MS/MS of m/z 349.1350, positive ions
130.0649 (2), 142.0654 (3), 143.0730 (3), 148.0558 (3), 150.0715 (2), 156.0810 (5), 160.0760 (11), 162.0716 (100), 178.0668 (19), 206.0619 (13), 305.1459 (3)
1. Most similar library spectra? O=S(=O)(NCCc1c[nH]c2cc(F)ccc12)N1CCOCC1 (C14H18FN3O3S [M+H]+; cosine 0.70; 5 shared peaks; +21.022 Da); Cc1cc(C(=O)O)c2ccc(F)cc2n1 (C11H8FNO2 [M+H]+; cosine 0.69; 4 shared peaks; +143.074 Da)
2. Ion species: [M+H]+
3. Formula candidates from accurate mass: C21H17FN2O2 (+0.9 ppm), C11H15F3N8O2 (+2.1 ppm), C13H27ClFO5P (+2.5 ppm), C9H20F3N6O3P (-2.7 ppm), C11H23F2N2O6P (+4.4 ppm); 43 CHNOPSFCl formulas within 5 ppm
4. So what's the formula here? C21H17FN2O2
5. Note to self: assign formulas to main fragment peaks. 305.1459 C20H18FN2+, 206.0619 C11H9FNO2+, 178.0668 C10H9FNO+, 162.0716 C10H9FN+, 160.0760 C10H10NO+, 156.0810 C11H10N+, 142.0654 C10H8N+
6. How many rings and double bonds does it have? 14
7. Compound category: Indoles and derivatives / Indolyl carboxylic acids and derivatives
8. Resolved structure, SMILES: Cc1c(Cc2ccc3ccccc3n2)c2cc(F)ccc2n1CC(=O)O
9. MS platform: Orbitrap ID-X
10. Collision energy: NCE 45%
